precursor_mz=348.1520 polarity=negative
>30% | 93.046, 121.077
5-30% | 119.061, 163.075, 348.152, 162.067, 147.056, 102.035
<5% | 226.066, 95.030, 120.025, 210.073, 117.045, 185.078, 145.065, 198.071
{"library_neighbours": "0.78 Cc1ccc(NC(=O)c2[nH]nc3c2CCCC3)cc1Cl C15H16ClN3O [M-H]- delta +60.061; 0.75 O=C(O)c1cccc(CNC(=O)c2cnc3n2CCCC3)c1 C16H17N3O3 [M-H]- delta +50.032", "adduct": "[M-H]-", "neutral_mass": "349.1590", "candidate_formulas": "C21H20FN3O (+0.7 ppm), C18H21F2N3O2 (-2.6 ppm), C10H20FN9O4 (-8.5 ppm); 52 CHNOPSFCl formulas within 10 ppm", "formula": "C21H20FN3O", "groups": "amide; benzene ring; imidazole; aryl fluoride", "smiles": "O=C(NC(c1ccccc1)c1ccc(F)cc1)C1CCCc2[nH]cnc21", "instrument": "Bruker timsTOF Pro 2", "collision_energy": "40 eV", "ccs": "186.5"}
